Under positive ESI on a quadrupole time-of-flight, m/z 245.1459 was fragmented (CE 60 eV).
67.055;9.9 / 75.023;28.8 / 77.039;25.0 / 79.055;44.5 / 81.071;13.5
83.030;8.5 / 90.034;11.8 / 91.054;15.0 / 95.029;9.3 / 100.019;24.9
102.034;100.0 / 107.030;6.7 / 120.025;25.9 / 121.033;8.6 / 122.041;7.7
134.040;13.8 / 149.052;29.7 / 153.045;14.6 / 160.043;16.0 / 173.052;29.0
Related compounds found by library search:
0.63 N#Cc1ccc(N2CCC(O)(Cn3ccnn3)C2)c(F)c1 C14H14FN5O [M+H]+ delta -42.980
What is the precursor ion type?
[M+H-H2O]+
Possible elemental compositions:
C12H20F2N2O2 (-0.4 ppm), C14H24ClFO (-3.0 ppm), C15H19FN2O (+4.0 ppm); 10 CHNOPSFCl formulas within 10 ppm
What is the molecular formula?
C15H19FN2O
Peak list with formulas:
173.052 C10H6FN2+, 149.052 C8H6FN2+, 120.025 C7H3FN+, 102.034 C7H4N+, 100.019 C7H2N+, 79.055 C6H7+, 77.039 C6H5+, 75.023 C6H3+
Telltale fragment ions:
77.039 = phenyl
What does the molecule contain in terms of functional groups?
alcohol; aniline nitrogen; nitrile; benzene ring; aryl fluoride
Give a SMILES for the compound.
CC(C)C(O)C1(CNc2ccc(C#N)cc2F)CC1
